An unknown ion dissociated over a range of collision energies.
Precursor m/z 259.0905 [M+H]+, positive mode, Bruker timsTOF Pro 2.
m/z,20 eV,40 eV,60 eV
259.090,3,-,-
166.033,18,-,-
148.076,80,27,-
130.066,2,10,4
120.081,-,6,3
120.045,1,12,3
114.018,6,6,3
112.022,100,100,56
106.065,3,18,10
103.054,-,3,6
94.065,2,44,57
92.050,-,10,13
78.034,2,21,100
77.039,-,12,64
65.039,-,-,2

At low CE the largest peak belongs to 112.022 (C5H6NS+); by high CE, 78.034 (C5H4N+) is largest.
1. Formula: C14H14N2OS
2. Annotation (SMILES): c1cccc(NC(=O)CCSc2ccccn2)c1
